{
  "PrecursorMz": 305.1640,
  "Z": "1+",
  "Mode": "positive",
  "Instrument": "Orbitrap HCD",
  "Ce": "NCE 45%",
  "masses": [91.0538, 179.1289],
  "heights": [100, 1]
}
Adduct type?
[M+H]+
Give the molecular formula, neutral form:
C20H20N2O
Substructure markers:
91.0538 = benzyl/tropylium
Structure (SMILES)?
Cc1cc(NCc2ccccc2)cc(=O)n1Cc1ccccc1
